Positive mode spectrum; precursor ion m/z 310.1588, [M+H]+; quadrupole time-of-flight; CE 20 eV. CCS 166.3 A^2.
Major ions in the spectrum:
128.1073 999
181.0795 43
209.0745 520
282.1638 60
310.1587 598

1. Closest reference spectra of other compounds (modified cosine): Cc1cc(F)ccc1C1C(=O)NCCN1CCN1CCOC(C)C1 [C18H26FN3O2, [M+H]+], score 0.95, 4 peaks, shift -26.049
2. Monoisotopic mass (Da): 309.1511
3. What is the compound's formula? C15H23N3O2S
4. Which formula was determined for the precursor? C15H24N3O2S+
5. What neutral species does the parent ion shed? CO (carbon monoxide) to 282.1638
6. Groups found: lactam, tertiary amine, piperazine, morpholine, thiophene
7. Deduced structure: CC1CN(CCN2CCN(c3cccs3)C(=O)C2)CCO1
